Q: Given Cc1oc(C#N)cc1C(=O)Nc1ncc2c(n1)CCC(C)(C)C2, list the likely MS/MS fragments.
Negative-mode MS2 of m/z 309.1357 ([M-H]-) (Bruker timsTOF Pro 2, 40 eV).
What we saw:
> 30 %: 106.031 [C6H4NO-], 176.121 [C10H14N3-]
5–30 %: 79.019 [C5H3O-]
≤ 5 %: 202.100 [C11H12N3O-], 282.127 [C16H16N3O2-]
Ion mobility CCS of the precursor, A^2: 185.1
